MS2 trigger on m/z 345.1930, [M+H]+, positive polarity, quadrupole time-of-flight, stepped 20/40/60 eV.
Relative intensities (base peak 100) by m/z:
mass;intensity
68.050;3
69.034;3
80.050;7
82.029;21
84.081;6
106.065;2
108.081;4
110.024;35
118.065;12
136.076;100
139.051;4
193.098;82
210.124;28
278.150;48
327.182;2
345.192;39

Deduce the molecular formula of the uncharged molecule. C18H24N4O3
Structural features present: amide; piperidine
Q: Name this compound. N-[(3R)-1-(3-methyl-1,2-oxazole-5-carbonyl)piperidin-3-yl]-4-(1H-pyrrol-1-yl)butanamide
Structure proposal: Cc1cc(C(=O)N2CCCC(NC(=O)CCCn3cccc3)C2)on1
